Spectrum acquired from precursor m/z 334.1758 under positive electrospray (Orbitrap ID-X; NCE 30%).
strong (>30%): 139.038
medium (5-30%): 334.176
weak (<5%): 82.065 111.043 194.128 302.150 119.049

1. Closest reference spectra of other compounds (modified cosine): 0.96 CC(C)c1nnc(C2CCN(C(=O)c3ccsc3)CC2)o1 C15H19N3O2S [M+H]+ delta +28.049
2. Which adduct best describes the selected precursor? [M+H]+
3. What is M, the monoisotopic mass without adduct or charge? 333.1689
4. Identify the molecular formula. C17H23N3O4
5. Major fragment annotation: 139.038 C7H7O3+, 111.043 C6H7O2+, 82.065 C5H8N+
6. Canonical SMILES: COC(=O)c1ccc(CN2CCC(c3nnc(C(C)C)o3)CC2)o1
